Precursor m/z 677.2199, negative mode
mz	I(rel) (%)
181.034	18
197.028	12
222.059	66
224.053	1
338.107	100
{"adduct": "[2M-H]-", "neutral_mass": "339.1140", "formula": "C16H21NO5S", "fragments": "338.107 C16H20NO5S-; 222.059 C11H12NO2S-; 181.034 C9H9O2S-", "smiles": "CC1(C)CN(S(=O)(=O)c2ccc(C3CC3)cc2)C(C(=O)O)CO1", "instrument": "Bruker timsTOF Pro 2", "collision_energy": "stepped 20/40/60 eV", "ccs": "245.4"}
